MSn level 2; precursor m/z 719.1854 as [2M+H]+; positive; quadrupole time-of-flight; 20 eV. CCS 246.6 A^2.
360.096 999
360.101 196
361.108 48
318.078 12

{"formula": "C15H13F4N3O3"}
